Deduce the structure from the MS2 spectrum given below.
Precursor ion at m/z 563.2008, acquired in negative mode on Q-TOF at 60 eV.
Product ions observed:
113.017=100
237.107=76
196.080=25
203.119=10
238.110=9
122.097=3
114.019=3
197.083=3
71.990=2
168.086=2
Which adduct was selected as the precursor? [2M-H]-. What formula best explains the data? C13H18N2O3S. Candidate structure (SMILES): CC1(C)C(C(=O)NCc2nc(C(=O)O)cs2)C1(C)C.
